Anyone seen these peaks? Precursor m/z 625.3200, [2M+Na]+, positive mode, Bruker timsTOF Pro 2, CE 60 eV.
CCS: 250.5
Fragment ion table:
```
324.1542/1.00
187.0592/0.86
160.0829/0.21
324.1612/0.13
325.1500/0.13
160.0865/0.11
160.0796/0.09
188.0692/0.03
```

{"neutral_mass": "301.1651", "formula": "C14H19N7O", "smiles": "N(C(=O)NC1CCCn2ncnc21)c1ccnn1C1CCC1"}
